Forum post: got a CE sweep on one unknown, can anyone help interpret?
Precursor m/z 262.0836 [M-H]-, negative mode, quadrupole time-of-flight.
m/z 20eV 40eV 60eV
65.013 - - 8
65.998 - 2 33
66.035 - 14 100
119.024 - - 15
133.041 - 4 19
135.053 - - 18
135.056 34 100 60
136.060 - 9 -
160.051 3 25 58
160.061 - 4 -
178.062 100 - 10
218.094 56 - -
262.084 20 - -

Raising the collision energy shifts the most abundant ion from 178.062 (C8H8N3O2-) to 66.035 (C4H4N-).
FRAGMENTS: 218.094 C11H12N3O2-, 178.062 C8H8N3O2-, 160.051 C8H6N3O-, 135.056 C7H7N2O-, 133.041 C7H5N2O-, 119.024 C6H3N2O-, 66.035 C4H4N-, 65.998 C3NO-
FORMULA: C12H13N3O4
SMILES: O=C1CC(NC(=O)c2cc(=O)[nH]c(C3CC3)n2)CO1
NAME: 2-cyclopropyl-6-oxo-N-[(3S)-5-oxooxolan-3-yl]-1,6-dihydropyrimidine-4-carboxamide
